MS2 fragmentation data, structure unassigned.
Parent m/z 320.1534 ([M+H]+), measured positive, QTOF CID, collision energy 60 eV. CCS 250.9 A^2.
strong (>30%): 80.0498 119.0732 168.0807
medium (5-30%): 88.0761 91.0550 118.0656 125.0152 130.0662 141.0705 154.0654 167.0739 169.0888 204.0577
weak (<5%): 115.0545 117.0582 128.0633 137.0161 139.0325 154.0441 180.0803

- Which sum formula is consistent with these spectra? C17H22ClN3O
- Give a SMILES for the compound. c1cc(Cl)ccc1C(CNCc1cc[nH]c1)N1CCOCC1
